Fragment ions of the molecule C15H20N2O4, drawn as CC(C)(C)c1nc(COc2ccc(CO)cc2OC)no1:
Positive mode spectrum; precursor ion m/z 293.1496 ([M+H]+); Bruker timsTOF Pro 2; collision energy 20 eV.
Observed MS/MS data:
102.092 9
136.076 8
159.055 5 C9H7N2O+
160.063 16 C9H8N2O+
162.056 6
164.071 16
179.082 2 C9H11N2O2+
180.066 6
191.082 100 C10H11N2O2+
192.066 8
209.092 24 C10H13N2O3+
210.076 3
263.139 36 C14H19N2O3+
275.139 26 C15H19N2O3+
293.150 62 C15H21N2O4+
CCS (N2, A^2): 172.7
